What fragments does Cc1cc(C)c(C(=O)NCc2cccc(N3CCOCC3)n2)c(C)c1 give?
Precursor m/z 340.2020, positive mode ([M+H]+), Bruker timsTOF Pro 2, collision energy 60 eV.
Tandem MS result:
(77.0389 52) C6H5+
(79.0545 28)
(91.0546 374)
(93.0704 36)
(103.0547 91) C8H7+
(104.0624 90) C8H8+
(115.0546 37) C9H7+
(117.0703 120) C9H9+
(119.0863 1000) C9H11+
(147.0810 241) C10H11O+
CCS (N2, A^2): 184.7
